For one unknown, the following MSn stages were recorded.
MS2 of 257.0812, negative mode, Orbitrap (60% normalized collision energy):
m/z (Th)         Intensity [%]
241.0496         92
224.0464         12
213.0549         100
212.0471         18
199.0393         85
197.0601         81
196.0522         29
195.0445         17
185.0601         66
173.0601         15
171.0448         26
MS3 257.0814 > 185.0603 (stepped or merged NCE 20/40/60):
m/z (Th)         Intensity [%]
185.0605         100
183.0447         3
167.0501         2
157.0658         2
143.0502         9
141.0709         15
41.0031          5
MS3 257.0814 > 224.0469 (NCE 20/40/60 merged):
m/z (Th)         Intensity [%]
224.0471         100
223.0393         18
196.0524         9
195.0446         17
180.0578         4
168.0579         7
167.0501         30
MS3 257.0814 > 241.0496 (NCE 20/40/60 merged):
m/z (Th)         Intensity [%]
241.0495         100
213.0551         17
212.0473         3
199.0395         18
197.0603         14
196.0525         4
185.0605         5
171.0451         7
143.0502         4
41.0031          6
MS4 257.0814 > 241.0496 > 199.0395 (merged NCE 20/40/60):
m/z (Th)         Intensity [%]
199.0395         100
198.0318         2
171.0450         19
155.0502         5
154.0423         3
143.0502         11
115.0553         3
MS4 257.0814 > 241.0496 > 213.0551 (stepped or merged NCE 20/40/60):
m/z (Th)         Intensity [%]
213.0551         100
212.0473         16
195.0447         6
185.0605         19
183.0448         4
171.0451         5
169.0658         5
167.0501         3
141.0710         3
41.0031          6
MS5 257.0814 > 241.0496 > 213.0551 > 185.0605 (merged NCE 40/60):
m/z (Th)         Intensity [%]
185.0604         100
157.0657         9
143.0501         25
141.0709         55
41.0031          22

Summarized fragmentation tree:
C15H13O4- -(CH5O)-> C14H8O3-
C15H13O4- -(CH4)-> C14H9O4- -(C2H2O)-> C12H7O3-
C15H13O4- -(CH4)-> C14H9O4- -(CO)-> C13H9O3- -(CO)-> C12H9O2-
1. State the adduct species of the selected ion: [M-H]-
2. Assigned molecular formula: C15H14O4
3. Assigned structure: COc1cc(C=Cc2cc(O)cc(O)c2)ccc1O
4. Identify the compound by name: Isorhapontigenin
5. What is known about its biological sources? Picea glauca, Gnetum parvifolium, among others
